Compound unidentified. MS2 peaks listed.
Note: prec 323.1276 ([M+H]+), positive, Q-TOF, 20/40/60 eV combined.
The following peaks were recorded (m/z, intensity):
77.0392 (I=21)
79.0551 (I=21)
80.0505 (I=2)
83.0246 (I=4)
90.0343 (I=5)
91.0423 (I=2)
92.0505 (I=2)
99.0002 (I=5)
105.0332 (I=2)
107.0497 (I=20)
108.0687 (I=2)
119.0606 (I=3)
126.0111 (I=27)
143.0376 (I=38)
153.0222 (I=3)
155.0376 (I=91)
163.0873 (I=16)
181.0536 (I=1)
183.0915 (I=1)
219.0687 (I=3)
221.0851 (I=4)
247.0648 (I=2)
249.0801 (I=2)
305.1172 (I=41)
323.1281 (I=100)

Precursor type [M+H]+; M(neutral) = 323.1276 - 1.0073 = 322.1203 Da.
Accurate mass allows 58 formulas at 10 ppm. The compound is C15H19ClN4O2 (+2.1 ppm, 8 rings plus double bonds).
The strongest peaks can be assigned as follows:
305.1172 C15H18ClN4O+, loss of water (H2O)
155.0376 C7H8ClN2+, loss of C8H12N2O2
143.0376 C6H8ClN2+, loss of C9H12N2O2
126.0111 C6H5ClN+, loss of C9H15N3O2
79.0551 C6H7+, loss of C9H13ClN4O2
Cleaved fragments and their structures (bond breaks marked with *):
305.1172 *C1CC(c2nc(C)no2)CC1CNc1nccc(C)c1Cl
155.0376 *CNc1nccc(C)c1Cl
143.0376 *Nc1nccc(C)c1Cl
126.0111 *c1nccc(C)c1Cl
Identified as Cc1noc(C2CC(O)C(CNc3nccc(C)c3Cl)C2)n1 (molecular formula C15H19ClN4O2).
